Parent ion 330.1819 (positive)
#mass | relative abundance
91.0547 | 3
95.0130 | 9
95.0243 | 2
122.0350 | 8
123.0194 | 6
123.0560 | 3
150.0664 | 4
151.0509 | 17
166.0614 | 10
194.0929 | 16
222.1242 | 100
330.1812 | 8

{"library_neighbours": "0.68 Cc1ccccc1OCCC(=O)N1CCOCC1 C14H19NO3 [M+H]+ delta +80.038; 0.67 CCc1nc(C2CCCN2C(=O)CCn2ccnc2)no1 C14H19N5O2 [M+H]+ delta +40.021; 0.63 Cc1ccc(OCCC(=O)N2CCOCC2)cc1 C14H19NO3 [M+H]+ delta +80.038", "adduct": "[M+H]+", "candidate_formulas": "C18H23N3O3 (+2.1 ppm), C13H24ClN7O (+4.7 ppm), C13H29F2N3S2 (-7.5 ppm), C12H28ClN3O5 (+8.7 ppm); 35 CHNOPSFCl formulas within 10 ppm", "formula": "C18H23N3O3", "fragments": "222.1242 C11H16N3O2+; 194.0929 C9H12N3O2+; 151.0509 C7H7N2O2+", "smiles": "CCN(CCOc1ccccc1C)C(=O)c1ccc(=O)n(CC)n1", "instrument": "Bruker timsTOF Pro 2", "collision_energy": "stepped 20/40/60 eV", "ccs": "181.4"}
